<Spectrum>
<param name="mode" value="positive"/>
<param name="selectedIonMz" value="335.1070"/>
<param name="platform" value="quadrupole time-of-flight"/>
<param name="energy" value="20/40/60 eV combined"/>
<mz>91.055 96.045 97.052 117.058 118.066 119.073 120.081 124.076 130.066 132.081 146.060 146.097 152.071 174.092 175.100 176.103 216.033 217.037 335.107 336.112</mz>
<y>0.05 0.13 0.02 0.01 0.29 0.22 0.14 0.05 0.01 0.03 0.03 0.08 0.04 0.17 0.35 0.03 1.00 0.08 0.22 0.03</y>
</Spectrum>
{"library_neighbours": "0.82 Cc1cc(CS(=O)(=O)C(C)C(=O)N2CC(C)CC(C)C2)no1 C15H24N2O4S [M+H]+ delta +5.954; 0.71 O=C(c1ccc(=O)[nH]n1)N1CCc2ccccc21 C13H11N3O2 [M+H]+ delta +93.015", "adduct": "[M+H]+", "neutral_mass": "334.0987", "formula": "C16H18N2O4S", "groups": "amide, sulfone, benzene ring", "smiles": "Cc1cc(CS(=O)(=O)C(C)C(=O)N2CCc3ccccc32)no1"}
